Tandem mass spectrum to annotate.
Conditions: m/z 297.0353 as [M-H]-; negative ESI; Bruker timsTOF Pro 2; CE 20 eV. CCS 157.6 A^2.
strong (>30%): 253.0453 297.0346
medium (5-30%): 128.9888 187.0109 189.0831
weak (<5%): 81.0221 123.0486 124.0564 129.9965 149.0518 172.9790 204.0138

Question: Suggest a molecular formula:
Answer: C12H11FN2O4S
Question: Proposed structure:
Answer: Cc1cc(F)ccc1NS(=O)(=O)c1c[nH]c(C(=O)O)c1
